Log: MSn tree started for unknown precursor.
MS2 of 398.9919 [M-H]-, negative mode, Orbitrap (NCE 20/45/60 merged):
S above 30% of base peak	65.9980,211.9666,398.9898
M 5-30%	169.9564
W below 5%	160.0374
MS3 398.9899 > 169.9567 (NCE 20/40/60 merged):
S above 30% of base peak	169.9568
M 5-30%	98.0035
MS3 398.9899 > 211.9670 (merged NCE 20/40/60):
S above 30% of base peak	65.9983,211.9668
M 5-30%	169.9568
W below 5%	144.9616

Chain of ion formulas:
C17H8Cl2F3N2O2- -(C8H4F3NO)-> C9H4Cl2NO-
Formula: C17H9Cl2F3N2O2
Name: TPC2-A1-N
Smiles: N#CC(C(=O)Nc1ccc(C(F)(F)F)cc1)=C(O)c1cc(Cl)cc(Cl)c1
